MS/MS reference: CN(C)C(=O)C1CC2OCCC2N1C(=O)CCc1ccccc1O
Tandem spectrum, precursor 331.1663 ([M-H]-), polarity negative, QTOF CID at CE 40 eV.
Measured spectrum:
207.114 → 2.6 <C11H15N2O2->
180.067 → 100.0 <C9H10NO3->
150.056 → 2.0 <C8H8NO2->
147.045 → 16.2 <C9H7O2->
122.061 → 5.8 <C7H8NO->
119.050 → 13.8 <C8H7O->
110.025 → 3.5 <C5H4NO2->
93.035 → 32.4 <C6H5O->
Ion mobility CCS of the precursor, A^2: 175.3
